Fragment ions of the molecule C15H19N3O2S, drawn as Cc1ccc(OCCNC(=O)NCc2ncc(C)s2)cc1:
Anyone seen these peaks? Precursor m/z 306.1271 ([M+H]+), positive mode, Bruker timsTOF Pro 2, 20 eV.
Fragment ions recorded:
112.022 952 C5H6NS+
129.049 999 C5H9N2S+
152.108 211 C9H14NO+
155.028 574 C6H7N2OS+
306.128 27 C15H20N3O2S+
Ion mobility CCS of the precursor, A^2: 171.8
